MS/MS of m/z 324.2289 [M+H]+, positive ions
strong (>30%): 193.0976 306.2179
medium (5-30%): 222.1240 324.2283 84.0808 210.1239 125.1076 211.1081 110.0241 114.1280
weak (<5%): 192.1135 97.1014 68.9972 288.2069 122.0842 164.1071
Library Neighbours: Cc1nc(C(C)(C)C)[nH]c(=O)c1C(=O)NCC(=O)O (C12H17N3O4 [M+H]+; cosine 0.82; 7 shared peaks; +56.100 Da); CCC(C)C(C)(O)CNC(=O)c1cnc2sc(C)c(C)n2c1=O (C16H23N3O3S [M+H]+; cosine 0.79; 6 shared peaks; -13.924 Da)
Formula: C17H29N3O3
Fragments: 306.2179 C17H28N3O2+; 222.1240 C11H16N3O2+; 210.1239 C10H16N3O2+; 193.0976 C10H13N2O2+; 84.0808 C5H10N+
Smiles: CCC(CC)C(O)CNC(=O)c1c(C)nc(C(C)(C)C)[nH]c1=O
Instrument: Bruker timsTOF Pro 2
Collision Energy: stepped 20/40/60 eV
Ccs: 188.8
